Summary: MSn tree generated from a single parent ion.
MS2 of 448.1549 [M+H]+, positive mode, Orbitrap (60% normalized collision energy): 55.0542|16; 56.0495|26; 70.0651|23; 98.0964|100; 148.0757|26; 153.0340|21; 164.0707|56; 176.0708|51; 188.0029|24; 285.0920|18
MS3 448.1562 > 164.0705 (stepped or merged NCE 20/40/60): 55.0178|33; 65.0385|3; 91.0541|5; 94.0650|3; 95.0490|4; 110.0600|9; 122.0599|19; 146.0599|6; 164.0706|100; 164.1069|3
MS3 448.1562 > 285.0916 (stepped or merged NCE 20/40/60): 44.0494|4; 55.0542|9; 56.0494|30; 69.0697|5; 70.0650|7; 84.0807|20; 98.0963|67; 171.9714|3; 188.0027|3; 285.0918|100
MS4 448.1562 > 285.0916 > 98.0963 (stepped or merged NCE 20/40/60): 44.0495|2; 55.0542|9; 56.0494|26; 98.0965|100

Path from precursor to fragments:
C23H28Cl2N3O2+ -(C14H18Cl2N2)-> C9H10NO2+
C23H28Cl2N3O2+ -(C9H9NO2)-> C14H19Cl2N2+ -(C8H7Cl2N)-> C6H12N+
FORMULA: C23H27Cl2N3O2
SMILES: O=C1CCc2ccc(OCCCCN3CCN(c4cccc(Cl)c4Cl)CC3)cc2N1
NAME: Aripiprazole
